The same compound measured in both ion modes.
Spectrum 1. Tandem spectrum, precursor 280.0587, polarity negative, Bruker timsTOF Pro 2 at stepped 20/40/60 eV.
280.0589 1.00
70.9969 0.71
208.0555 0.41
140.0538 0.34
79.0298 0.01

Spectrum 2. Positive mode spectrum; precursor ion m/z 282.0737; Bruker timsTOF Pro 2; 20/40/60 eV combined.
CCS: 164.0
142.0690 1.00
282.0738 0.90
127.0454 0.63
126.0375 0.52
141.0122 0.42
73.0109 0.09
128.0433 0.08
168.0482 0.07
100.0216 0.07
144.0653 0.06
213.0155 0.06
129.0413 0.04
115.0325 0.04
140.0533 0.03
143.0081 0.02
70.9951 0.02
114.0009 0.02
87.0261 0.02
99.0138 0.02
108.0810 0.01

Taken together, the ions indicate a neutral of 281.0660 from 280.0587 as [M-H]-; 281.0664 from 282.0737 as [M+H]+.
formula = C12H15N3OS2
fragments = from the [M+H]+ precursor, 168.0482 C8H10NOS+, 142.0690 C7H12NS+, 141.0122 C5H5N2OS+, 127.0454 C6H9NS+, 126.0375 C6H8NS+
smiles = CC(C)c1nc(C)c(C(=O)Nc2ncc(C)s2)s1
